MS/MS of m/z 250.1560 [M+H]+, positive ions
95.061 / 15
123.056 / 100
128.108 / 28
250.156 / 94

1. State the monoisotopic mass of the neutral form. 249.1477
2. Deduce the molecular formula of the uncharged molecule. C13H19N3O2
3. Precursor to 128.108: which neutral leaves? C6H6N2O
4. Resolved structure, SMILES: CCc1nc(C(=O)N2CCC3(CCOC3)C2)c[nH]1
5. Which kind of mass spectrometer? Bruker timsTOF Pro 2
6. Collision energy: stepped 20/40/60 eV
7. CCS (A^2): 161.6
